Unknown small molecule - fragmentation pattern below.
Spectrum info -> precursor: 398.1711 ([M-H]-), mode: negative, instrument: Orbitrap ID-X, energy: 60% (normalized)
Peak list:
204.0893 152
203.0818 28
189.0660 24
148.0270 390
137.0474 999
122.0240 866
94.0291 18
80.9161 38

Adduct [M-H]- -> M = 398.1711 + 1.0073 = 399.1784 Da
formula_candidates=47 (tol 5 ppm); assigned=C21H25N3O5; error=-2.6 ppm; rdbe=11
Can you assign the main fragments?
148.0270 C7H4N2O2-, loss of C14H20NO3
137.0474 C7H7NO2-, loss of C14H17N2O3
The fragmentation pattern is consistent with COc1cccc(NC(=O)Nc2ccc3c(c2)N(C)C(=O)C(C)(C)CO3)c1OC, formula C21H25N3O5.
